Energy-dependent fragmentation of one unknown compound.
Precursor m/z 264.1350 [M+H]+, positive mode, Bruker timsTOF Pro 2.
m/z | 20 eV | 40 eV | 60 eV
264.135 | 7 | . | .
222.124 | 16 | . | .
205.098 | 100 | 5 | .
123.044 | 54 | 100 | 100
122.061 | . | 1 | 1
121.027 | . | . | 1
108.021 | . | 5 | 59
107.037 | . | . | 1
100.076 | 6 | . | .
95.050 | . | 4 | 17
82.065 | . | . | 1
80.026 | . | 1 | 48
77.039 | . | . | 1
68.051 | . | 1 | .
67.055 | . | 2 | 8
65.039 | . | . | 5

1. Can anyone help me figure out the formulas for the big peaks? 222.124 C11H16N3O2+, 205.098 C11H13N2O2+, 95.050 C6H7O+
2. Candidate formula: C13H17N3O3
3. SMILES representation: CCc1occc1-c1nc(C(C)(C)NC(C)=O)no1
4. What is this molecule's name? N-{2-[5-(2-ethylfuran-3-yl)-1,2,4-oxadiazol-3-yl]propan-2-yl}acetamide
